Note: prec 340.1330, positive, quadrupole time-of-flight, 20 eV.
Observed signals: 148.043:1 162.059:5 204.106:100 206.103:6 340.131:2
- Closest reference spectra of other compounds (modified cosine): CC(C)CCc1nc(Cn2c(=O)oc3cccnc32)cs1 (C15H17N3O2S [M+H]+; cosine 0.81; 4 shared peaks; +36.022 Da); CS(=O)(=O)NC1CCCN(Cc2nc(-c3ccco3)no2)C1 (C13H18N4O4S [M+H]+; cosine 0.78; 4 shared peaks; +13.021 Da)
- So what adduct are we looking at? [M+H]+
- Neutral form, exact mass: 339.1253
- Which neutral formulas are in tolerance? C15H18F5NO2 (-0.1 ppm), C15H21N3O4S (+1.3 ppm), C10H22ClN7O2S (+3.8 ppm), C9H22N7O3PS (+4.4 ppm); 58 CHNOPSFCl formulas within 10 ppm
- What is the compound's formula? C15H21N3O4S
- Main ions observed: 204.106 C9H18NO2S+, 162.059 C6H12NO2S+
- Calc. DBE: 7
- Suggested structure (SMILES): CCCCN(Cc1nc(-c2ccoc2)no1)C1CCS(=O)(=O)C1
